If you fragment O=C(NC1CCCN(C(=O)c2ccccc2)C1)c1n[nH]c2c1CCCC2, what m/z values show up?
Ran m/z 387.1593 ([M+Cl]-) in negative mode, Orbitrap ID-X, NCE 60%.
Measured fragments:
Ion m/z | 41.9982 | 59.0133 | 120.0449 | 121.0765 | 149.0714 | 193.0611
int | 5 | 5 | 58 | 16 | 100 | 33
ion | CNO- | - | C7H6NO- | C7H9N2- | C8H9N2O- | -
